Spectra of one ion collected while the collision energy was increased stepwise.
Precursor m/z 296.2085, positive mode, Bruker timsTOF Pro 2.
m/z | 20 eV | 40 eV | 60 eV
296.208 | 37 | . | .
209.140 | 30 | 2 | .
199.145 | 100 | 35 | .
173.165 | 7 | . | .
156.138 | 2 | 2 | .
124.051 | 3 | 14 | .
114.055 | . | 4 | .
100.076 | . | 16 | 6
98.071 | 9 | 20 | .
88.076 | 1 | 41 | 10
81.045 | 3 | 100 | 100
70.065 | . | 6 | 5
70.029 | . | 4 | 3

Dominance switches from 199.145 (C10H19N2O2+) to 81.045 (C4H5N2+) across the collision energy range.
Adduct	[M+H]+
Formula	C14H25N5O2
Smiles	CC(C)C(CNC(=O)NCc1cc[nH]n1)N1CCOCC1
